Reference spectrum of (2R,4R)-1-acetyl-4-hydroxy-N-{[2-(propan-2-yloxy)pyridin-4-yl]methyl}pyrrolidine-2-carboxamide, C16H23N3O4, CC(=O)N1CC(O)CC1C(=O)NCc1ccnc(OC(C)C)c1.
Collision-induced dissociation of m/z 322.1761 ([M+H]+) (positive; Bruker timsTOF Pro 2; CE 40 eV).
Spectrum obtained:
m/z       abundance ion
68.0513   0.031     C4H6N+
86.0613   1.000     C4H8NO+
125.0721  0.081     C6H9N2O+
128.0716  0.353     C6H10NO2+
CCS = 175.7
